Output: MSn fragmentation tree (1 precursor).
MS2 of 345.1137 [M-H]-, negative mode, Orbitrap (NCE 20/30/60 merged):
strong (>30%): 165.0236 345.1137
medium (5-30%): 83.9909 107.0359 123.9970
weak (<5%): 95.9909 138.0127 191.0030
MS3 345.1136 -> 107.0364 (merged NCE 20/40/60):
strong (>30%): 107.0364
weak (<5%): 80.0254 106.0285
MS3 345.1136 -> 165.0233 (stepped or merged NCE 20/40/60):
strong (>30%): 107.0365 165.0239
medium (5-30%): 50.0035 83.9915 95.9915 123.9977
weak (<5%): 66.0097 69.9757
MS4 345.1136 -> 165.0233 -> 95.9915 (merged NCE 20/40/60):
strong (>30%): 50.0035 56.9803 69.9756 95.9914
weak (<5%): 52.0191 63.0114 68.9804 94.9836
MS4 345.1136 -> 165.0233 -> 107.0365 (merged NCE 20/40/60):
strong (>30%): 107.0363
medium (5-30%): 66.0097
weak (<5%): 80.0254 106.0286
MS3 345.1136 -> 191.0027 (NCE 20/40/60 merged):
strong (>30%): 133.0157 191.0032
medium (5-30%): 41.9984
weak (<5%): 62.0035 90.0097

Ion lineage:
C15H17N6O2S- -(C11H14N2O2S)-> C4H3N4-
C15H17N6O2S- -(C9H12N2O2)-> C6H5N4S- -(C2H2S)-> C4H3N4-
C15H17N6O2S- -(C8H14N2O)-> C7H3N4OS-
formula: C15H18N6O2S
smiles: N1C(=O)CCC(NC(=O)Nc2cn[nH]c2-c2nccs2)C12CCC2
